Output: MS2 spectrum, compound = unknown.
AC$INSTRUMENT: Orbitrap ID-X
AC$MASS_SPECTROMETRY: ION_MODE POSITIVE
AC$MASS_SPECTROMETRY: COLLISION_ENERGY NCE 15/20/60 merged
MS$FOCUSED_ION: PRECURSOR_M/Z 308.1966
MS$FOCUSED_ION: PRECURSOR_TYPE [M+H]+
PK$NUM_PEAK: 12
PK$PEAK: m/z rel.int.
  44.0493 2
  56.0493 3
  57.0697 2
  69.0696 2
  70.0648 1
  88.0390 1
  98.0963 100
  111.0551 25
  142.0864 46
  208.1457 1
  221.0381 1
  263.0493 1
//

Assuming [M+H]+, what neutral mass results? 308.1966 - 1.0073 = 307.1893 Da.
Mass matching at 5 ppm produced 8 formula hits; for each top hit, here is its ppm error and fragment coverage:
C16H25N3O3 -0.9 ppm, 99%
C10H26N7O2P +2.5 ppm, 99%
C9H25N9OS -3.1 ppm, 98%
C9H22FN9O2 +4.1 ppm, 99%
Coverage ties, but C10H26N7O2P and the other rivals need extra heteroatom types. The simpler C16H25N3O3 is right (-0.9 ppm; RDBE 6).
With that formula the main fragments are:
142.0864 C7H12NO2+, loss of C9H14N2O
111.0551 C5H7N2O+, loss of C11H19NO2
98.0963 C6H12N+, loss of C10H14N2O3
These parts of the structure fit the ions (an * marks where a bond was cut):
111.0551 *Oc1ccc(C)nn1
98.0963 *CC1CCN(*)CC1
Final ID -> Cc1ccc(OCC2CCN(C(=O)OC(C)(C)C)CC2)nn1 | C16H25N3O3
